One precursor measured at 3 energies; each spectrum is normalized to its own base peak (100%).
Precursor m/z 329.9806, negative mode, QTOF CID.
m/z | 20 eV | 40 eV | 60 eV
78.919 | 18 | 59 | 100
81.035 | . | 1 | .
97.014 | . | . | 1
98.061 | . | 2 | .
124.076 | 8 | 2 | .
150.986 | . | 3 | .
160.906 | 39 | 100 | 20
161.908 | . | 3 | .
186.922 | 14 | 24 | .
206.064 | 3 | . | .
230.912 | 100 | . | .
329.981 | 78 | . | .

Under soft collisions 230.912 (C7H4BrO2S-) leads; under hard collisions 78.919 (Br-) leads.
What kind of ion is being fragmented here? [M-H]-. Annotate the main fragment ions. 230.912 C7H4BrO2S-; 186.922 C6H4BrS-; 160.906 C4H2BrS-; 78.919 Br-. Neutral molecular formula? C12H14BrNO3S. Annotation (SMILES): CC1CC1C(=O)NC(Cc1sccc1Br)C(=O)O.
